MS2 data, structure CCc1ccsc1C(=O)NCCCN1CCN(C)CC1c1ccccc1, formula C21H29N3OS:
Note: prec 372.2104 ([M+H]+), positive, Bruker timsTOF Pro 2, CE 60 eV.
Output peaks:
strong (>30%): 139.0217 [C7H7OS+]
medium (5-30%): 111.0267 [C6H7S+] 196.0792 [C10H14NOS+]
weak (<5%): 77.0387 [C6H5+] 97.0116 [C5H5S+] 105.0701 [C8H9+]
CCS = 186.2
